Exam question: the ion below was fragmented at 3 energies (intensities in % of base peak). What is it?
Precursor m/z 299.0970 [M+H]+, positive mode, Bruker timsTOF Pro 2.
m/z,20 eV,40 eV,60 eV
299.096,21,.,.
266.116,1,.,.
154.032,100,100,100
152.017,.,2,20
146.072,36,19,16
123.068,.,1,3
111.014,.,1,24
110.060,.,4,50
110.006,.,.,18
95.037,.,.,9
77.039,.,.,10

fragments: 154.032 C7H8NOS+, 152.017 C7H6NOS+, 146.072 C8H8N3+, 111.014 C5H5NS+, 110.060 C6H8NO+, 110.006 C5H4NS+, 77.039 C6H5+
formula: C15H14N4OS
smiles: COc1ccnc(CSc2nncn2-c2ccccc2)c1
